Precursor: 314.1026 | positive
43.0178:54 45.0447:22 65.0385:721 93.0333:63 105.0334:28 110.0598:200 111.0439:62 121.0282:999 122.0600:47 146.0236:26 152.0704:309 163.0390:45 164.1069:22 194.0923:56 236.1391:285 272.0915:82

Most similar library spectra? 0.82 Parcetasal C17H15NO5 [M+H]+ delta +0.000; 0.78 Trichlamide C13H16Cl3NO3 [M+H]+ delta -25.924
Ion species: [M+H]+
Deduce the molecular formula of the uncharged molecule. C17H15NO5
Assigned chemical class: Phenylpropanoids and polyketides > Depsides and depsidones
Give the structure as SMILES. CC(=O)Nc1ccc(OC(=O)c2ccccc2OC(C)=O)cc1
Title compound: Benorilate
Which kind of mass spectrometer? Orbitrap ID-X, MSn scans merged into one pseudo-MS2
Which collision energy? NCE 15/20/40/60 merged
